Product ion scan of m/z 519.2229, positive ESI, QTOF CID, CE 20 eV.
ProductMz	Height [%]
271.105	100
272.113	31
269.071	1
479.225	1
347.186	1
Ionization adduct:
[2M+Na]+
What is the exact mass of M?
248.1161
Top-ranked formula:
C13H16N2O3
